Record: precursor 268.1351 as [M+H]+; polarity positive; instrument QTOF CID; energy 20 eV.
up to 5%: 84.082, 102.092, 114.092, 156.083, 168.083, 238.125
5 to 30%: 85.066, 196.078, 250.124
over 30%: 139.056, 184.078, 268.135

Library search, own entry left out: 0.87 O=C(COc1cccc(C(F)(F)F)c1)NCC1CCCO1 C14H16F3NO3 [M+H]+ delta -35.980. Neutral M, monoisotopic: 267.1271. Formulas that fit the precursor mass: C14H18FNO3 (+2.8 ppm), C10H17N7S (+4.5 ppm), C7H15F2N7O2 (+8.6 ppm); 16 CHNOPSFCl formulas within 10 ppm. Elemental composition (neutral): C14H18FNO3. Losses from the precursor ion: H2O (water) to 250.124. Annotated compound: 2-(2-fluoro-5-methylphenoxy)-N-[(oxolan-2-yl)methyl]acetamide. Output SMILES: C1CCC(CNC(=O)COc2cc(C)ccc2F)O1.
